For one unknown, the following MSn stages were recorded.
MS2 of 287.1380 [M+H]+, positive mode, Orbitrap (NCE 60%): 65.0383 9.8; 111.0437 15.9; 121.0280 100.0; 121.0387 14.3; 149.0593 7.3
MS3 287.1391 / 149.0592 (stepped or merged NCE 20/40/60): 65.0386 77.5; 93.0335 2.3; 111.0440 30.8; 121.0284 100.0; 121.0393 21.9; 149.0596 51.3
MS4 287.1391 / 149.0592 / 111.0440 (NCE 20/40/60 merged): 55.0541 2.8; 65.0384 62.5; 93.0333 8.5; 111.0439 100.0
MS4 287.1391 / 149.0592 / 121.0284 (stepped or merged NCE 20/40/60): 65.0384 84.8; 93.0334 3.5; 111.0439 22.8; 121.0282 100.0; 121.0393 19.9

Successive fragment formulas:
C16H19N2O3+, minus C7H10N2O gives C9H9O2+, minus C3H2 gives C6H7O2+
C16H19N2O3+, minus C7H10N2O gives C9H9O2+, minus C2H4 gives C7H5O2+
Formula: C16H18N2O3
Smiles: c1cc(C)c(NC(=O)c2ccc(OCC)cc2)c(=O)n1C
